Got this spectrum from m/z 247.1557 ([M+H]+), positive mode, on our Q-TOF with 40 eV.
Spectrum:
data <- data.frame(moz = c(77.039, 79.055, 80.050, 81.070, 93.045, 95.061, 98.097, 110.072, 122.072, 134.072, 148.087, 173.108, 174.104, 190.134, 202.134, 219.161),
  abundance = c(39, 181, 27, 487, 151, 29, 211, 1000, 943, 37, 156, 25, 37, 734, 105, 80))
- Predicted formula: C13H18N4O
- Structural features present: lactam, piperazine, pyrimidine
- Suggested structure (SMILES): Cc1ccnc(N2CC(=O)NC3CCCCC32)n1
